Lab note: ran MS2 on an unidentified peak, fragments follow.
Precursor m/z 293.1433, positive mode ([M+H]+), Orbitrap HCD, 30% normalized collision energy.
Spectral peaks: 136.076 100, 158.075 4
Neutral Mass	292.1358
Fragments	136.076 C8H10NO+
Formula	C14H20N4OS
Rdbe	7
Groups	pyridine
Smiles	Cc1cc(C)c(CNc2nc(C(C)(C)C)ns2)c(=O)[nH]1
